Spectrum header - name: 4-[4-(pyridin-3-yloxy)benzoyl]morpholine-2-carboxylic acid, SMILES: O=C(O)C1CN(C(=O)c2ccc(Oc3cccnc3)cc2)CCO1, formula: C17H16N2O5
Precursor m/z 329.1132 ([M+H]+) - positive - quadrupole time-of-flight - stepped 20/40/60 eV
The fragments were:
- ABUNDANT [above 30% of base peak]: 198.0565 [C12H8NO2+]
- LESS ABUNDANT [5-30%]: 329.1141 [C17H17N2O5+] / 142.0654 [C10H8N+] / 115.0548 / 141.0577 [C10H7N+] / 171.0682 [C11H9NO+]
- LOW ABUNDANCE [below 5%]: 170.0605 [C11H8NO+] / 197.0715 [C12H9N2O+]
Collision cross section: 170.7
